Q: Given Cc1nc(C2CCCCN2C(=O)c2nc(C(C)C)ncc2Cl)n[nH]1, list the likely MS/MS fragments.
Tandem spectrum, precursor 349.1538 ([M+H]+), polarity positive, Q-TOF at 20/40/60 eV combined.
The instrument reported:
349.1543 100 | 150.1028 38
155.0372 30 | 112.9905 21
84.0813 14 | 122.0717 10
193.1087 8 | 266.1053 7
85.9796 5 | 96.0561 5
157.0530 5 | 134.0716 4
92.0499 4 | 135.0787 4
84.0563 3 | 280.0968 3
CCS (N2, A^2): 182.6
